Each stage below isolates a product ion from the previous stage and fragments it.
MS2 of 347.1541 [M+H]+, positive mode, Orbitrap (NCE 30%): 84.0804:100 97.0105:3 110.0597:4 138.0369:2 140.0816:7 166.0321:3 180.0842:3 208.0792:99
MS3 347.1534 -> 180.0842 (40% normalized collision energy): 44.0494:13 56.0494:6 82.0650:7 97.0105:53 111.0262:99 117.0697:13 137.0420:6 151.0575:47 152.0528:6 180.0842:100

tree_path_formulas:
C17H23N4O2S+ -(C7H9N3O2)-> C10H14NS+
Q: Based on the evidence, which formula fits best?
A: C17H22N4O2S
Q: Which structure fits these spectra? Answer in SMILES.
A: CN(C)c1nccnc1OC1CCCN(C(=O)Cc2cccs2)C1
